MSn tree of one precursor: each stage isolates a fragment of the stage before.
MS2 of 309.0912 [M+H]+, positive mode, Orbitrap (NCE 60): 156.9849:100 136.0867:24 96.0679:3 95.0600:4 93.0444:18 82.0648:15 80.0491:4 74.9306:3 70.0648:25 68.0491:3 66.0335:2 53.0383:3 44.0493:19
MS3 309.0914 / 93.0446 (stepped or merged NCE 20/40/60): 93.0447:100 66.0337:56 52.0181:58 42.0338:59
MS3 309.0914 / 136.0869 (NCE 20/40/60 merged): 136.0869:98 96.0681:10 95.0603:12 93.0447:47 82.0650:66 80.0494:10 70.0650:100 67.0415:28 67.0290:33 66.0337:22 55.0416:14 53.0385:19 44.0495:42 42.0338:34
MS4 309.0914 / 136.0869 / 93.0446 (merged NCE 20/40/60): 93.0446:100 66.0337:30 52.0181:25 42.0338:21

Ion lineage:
C14H15ClFN4O+, minus C9H10ClFN2O gives C5H5N2+
C14H15ClFN4O+, minus C7H5ClFNO gives C7H10N3+, minus C2H5N gives C5H5N2+
FORMULA: C14H14ClFN4O
SMILES: CN(C)c1ccnc(CNC(=O)c2c(F)cccc2Cl)n1
